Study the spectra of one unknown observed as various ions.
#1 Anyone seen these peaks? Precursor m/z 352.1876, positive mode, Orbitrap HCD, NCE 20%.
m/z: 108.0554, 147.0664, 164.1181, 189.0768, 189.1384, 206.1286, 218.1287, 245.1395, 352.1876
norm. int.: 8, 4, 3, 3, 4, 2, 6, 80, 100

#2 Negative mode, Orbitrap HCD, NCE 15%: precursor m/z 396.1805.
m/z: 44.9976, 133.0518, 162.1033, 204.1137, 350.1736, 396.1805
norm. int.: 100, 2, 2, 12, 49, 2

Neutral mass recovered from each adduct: 351.1803 from 352.1876 as [M+H]+; 351.1823 from 396.1805 as [M+HCOO]-.
{"formula": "C18H21N7O", "fragments": "from the [M+HCOO]- precursor, 350.1736 C18H20N7O-; 204.1137 C11H14N3O-", "smiles": "O=C(CCNc1cnc2cnccn12)N1CCN(c2ccccn2)CC1", "name": "3-({IMIDAZO[1,2-A]PYRAZIN-3-YL}AMINO)-1-[4-(PYRIDIN-2-YL)PIPERAZIN-1-YL]PROPAN-1-ONE"}
